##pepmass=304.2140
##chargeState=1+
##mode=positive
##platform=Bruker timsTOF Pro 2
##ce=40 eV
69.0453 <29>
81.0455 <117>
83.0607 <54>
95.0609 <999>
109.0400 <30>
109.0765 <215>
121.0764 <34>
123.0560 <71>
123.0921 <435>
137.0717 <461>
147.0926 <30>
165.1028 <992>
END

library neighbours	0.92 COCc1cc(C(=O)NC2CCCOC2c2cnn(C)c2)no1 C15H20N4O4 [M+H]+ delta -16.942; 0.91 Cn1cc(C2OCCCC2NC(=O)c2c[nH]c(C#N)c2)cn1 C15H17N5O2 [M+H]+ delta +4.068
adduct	[M+H]+
formula	C16H25N5O
smiles	CC(CCn1cccn1)NC1CCCOC1c1cnn(C)c1
name	(2R,3S)-2-(1-methyl-1H-pyrazol-4-yl)-N-[4-(1H-pyrazol-1-yl)butan-2-yl]oxan-3-amine
